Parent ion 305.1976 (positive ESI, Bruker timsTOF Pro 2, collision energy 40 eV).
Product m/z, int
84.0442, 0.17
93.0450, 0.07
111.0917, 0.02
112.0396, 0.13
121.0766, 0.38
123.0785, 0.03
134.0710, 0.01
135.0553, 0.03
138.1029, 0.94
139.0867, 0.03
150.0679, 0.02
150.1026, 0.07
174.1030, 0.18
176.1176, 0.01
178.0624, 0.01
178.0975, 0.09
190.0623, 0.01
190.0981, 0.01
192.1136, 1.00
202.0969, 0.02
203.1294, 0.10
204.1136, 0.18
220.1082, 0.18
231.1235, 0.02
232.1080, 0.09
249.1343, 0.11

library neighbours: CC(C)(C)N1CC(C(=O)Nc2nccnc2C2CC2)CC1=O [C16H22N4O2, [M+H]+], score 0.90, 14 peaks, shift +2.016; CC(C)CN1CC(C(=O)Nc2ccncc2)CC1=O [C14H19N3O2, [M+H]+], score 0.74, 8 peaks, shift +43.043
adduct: [M+H]+
formula: C16H24N4O2
fragments: 192.1136 C10H14N3O+, 138.1029 C7H12N3+, 121.0766 C7H9N2+
name: 1-tert-butyl-5-oxo-N-[3-(propan-2-yl)pyrazin-2-yl]pyrrolidine-3-carboxamide
smiles: CC(C)c1nccnc1NC(=O)C1CC(=O)N(C(C)(C)C)C1
